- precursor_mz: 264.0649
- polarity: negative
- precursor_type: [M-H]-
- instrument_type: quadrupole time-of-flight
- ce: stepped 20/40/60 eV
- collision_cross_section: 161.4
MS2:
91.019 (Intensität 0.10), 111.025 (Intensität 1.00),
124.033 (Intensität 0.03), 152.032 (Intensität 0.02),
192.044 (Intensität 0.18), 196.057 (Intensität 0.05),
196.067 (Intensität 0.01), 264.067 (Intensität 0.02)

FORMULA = C11H11F4NO2
RDBE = 5
GROUPS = amide; benzene ring; trifluoromethyl; aryl fluoride
SMILES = CC(Oc1ccc(F)cc1)C(=O)NCC(F)(F)F
NAME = 2-(4-fluorophenoxy)-N-(2,2,2-trifluoroethyl)propanamide
